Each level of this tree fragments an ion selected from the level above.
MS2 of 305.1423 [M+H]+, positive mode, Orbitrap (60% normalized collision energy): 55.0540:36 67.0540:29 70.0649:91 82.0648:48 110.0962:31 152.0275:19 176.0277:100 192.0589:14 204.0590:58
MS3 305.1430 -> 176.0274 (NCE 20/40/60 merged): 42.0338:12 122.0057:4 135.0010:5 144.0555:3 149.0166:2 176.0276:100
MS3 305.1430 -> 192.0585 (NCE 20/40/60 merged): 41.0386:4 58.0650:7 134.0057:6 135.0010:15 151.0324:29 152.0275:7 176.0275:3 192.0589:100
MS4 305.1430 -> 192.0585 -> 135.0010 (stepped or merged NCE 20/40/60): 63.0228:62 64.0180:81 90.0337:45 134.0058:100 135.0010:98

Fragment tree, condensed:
C15H21N4OS+ -(C7H15NO)-> C8H6N3S+
C15H21N4OS+ -(C6H11NO)-> C9H10N3S+ -(C3H7N)-> C6H3N2S+
Identify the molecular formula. C15H20N4OS. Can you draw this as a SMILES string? c1nc(NC2CCN(C3CCOCC3)C2)c2sccc2n1.
